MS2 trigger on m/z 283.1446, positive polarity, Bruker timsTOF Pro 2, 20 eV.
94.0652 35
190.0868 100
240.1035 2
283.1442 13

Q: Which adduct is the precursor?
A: [M+H]+
Q: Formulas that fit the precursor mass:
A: C10H18N8S (-0.7 ppm), C11H24Cl2N4 (-1.7 ppm), C17H18N2O2 (+1.8 ppm), C14H22ClF3 (+3.9 ppm), C10H23FN4S2 (+8.9 ppm); 22 CHNOPSFCl formulas within 10 ppm
Q: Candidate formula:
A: C17H18N2O2
Q: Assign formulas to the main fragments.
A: 190.0868 C11H12NO2+; 94.0652 C6H8N+
Q: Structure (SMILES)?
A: COc1cccc2cc(C(C)NCc3cccnc3)oc12
